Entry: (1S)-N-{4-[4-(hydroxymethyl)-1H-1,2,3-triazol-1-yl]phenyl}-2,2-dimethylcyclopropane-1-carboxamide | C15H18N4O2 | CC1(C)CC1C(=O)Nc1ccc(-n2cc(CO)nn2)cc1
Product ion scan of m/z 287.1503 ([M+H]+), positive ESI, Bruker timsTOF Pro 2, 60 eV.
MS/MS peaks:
peaks = {
    91.054: 63,
    101.038: 39,
    116.051: 34,
    117.057: 42,
    118.065: 45,
    128.050: 100,
    144.068: 37,
    145.077: 40
}
